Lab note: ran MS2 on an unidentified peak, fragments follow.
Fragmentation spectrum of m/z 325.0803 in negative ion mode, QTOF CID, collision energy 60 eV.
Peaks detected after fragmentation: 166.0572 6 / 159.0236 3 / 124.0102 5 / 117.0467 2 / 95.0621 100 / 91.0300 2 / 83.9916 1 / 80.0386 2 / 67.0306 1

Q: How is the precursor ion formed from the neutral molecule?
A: [M-H]-
Q: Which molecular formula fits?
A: C13H18N4O2S2
Q: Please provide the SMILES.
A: CCn1cc(S(=O)(=O)Nc2nc3c(s2)CC(C)CC3)cn1
